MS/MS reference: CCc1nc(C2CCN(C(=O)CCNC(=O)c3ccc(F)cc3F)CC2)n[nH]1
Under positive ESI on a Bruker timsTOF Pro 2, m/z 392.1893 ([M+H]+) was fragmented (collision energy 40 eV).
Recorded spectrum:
# mass/charge	Height
141.0152	88
158.0419	4
164.1188	8
170.0417	24
179.1298	21
181.1455	100
207.1247	3
212.0523	9
217.1453	4
235.1558	19
